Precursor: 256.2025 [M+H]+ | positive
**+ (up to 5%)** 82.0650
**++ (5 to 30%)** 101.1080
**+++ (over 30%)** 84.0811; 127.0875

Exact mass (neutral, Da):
255.1947
MolecularFormula:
C13H25N3O2
Which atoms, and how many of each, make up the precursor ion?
C13H26N3O2+
Diagnostic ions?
84.0811 = tetrahydropyridinium (piperidine type)
What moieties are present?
amide; urea; piperidine
In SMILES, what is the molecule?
CCNC(=O)NC1CCN(C(=O)CC(C)C)CC1
Give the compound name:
3-ethyl-1-[1-(3-methylbutanoyl)piperidin-4-yl]urea
Instrument:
Bruker timsTOF Pro 2
CE:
40 eV
Collision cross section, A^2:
161.4
